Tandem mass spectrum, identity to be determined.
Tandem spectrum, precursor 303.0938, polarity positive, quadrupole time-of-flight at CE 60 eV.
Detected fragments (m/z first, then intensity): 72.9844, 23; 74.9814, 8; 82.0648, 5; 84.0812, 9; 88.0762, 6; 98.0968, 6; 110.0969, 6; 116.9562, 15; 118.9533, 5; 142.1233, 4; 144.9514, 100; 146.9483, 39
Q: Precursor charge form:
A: [M+H]+
Q: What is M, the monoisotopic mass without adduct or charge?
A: 302.0856
Q: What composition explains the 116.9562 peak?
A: C4H2ClS+
Q: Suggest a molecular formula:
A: C13H19ClN2O2S
Q: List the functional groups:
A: amide, methoxy, tertiary amine, piperidine, thiophene, aryl chloride
Q: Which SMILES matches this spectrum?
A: COCCN1CCC(NC(=O)c2ccc(Cl)s2)CC1
